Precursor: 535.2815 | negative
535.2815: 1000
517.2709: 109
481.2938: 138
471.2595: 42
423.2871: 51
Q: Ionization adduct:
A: [M-H]-
Q: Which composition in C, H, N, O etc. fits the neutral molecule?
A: C30H45ClO6
Q: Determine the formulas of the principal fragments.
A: 517.2709 C30H42ClO5-, 481.2938 C30H41O5-
Q: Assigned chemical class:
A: Steroids and steroid derivatives / Hydroxysteroids
Q: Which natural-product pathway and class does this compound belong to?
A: Terpenoids > Triterpenoids
Q: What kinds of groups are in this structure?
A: carboxylic acid, alcohol
Q: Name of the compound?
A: Senegenin
Q: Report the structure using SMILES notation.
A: CC1(C)CCC2(C(=O)O)CCC3=C(C(CCl)CC4C3(C)CCC3C4(C)CC(O)C(O)C3(C)C(=O)O)C2C1
Q: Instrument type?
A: Orbitrap ID-X
Q: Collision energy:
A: merged NCE 20/45/60
